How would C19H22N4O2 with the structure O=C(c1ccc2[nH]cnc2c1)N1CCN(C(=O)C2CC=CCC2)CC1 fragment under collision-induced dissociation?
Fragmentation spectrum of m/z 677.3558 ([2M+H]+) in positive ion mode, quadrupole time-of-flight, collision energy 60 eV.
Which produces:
81.0703	7	C6H9+
145.0401	100	C8H5N2O+
231.1231	27	C12H15N4O+
CCS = 259.8
